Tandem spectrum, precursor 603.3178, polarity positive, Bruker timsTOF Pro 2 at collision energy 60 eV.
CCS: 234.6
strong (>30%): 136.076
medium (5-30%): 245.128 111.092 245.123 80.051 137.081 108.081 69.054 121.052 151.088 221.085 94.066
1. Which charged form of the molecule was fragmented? [2M+H]+
2. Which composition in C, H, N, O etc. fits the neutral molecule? C15H19N5O2
3. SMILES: COc1ccccc1N1CCC(n2cc(CCN)nn2)C1=O
